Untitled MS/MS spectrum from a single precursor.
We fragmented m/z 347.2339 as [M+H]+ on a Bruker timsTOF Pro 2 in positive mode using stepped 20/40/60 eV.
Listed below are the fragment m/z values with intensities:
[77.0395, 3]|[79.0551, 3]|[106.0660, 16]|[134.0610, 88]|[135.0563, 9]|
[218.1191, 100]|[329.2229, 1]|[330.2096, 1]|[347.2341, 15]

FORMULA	C20H30N2O3
SMILES	Cc1cc(C(=O)NCC(CO)C2CCC2)ccc1NC(=O)CC(C)C
